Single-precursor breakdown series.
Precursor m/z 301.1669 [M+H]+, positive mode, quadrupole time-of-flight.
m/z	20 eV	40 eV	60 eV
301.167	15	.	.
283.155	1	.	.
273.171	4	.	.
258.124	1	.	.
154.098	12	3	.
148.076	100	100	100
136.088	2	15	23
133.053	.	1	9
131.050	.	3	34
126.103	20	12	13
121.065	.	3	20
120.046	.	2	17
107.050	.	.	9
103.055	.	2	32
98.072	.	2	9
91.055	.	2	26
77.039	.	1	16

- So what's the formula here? C16H20N4O2
- Connectivity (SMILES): CCc1cc(NC(=O)C2NCCOc3ccccc32)nn1C
